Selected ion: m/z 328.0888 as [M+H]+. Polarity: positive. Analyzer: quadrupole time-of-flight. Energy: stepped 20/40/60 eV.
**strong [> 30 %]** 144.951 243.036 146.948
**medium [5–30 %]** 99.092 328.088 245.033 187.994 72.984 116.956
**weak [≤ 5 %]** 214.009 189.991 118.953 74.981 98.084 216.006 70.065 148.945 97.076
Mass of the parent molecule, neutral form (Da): 327.0808. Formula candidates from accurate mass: C7H17F4N5OS2 (+1.4 ppm), C14H18ClN3O2S (+2.1 ppm), C10H18ClN3O7 (-5.5 ppm); 72 CHNOPSFCl formulas within 10 ppm. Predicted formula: C14H18ClN3O2S. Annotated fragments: 243.036 C10H12ClN2OS+; 144.951 C5H2ClOS+; 99.092 C5H11N2+. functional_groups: amide, tertiary amine, piperazine, thiophene, aryl chloride. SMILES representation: O=C(CN1CCN(C(=O)c2ccc(Cl)s2)CC1)NC1CC1.
